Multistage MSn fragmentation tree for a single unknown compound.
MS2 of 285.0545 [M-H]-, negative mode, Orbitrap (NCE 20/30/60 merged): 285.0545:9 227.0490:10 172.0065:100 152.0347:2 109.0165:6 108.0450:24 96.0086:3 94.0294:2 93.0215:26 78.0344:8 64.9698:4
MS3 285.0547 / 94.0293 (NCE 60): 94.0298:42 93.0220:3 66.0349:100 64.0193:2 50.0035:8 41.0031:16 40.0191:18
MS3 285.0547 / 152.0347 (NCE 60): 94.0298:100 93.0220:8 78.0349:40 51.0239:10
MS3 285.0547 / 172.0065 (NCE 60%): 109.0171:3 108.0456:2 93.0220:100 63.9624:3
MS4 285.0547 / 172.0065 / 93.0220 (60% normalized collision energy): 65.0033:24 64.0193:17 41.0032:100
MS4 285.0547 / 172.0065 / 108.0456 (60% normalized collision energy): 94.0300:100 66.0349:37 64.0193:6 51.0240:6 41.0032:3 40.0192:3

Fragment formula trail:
C11H13N2O5S-, minus C6H9NO4S gives C5H4NO-
C11H13N2O5S-, minus C5H7NO2 gives C6H6NO3S-, minus CH3O2S gives C5H3NO-
C11H13N2O5S-, minus C5H7NO2 gives C6H6NO3S-, minus O2S gives C6H6NO-
1. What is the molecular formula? C11H14N2O5S
2. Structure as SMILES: S(=O)(=O)(c1cncc(OC)c1)N(CC=C)CC(=O)O
